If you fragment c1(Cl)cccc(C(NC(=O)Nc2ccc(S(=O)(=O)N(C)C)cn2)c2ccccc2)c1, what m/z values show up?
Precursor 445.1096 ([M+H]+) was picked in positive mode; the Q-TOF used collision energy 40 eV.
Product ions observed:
165.0708:43 166.0785:95 201.0474:100
Ion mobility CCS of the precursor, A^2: 212.6
